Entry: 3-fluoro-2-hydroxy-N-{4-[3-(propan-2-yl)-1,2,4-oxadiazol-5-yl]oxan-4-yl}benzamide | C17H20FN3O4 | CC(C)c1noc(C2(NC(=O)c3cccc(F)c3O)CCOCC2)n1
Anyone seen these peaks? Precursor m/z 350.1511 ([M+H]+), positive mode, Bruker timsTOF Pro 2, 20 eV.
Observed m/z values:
82.065, 2.8
100.076, 64.2
123.056, 10.6
139.020, 100.0
156.046, 28.5
165.103, 16.8
195.114, 86.8
212.140, 39.6
220.078, 10.2
238.088, 30.8
350.152, 71.0
CCS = 178.5
